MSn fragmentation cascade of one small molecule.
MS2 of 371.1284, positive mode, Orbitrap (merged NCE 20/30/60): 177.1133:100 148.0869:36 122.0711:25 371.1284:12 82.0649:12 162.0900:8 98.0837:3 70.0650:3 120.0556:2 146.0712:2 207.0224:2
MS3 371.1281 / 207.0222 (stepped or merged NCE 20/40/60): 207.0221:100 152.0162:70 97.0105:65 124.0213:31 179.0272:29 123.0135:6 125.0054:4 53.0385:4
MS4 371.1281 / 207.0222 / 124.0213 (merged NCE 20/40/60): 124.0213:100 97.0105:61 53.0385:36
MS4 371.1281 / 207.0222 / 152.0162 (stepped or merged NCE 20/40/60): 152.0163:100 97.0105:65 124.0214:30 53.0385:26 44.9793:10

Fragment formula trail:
C17H19N6O2S+, minus C8H12N4 gives C9H7N2O2S+, minus C3HNO2 gives C6H6NS+
C17H19N6O2S+, minus C8H12N4 gives C9H7N2O2S+, minus C2HNO gives C7H6NOS+
- Adduct: [M+H]+
- Formula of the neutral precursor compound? C17H18N6O2S
- Structure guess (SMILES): n1ccnc(N2CCN(CC(=O)Nc3nc(-c4ccco4)cs3)CC2)c1
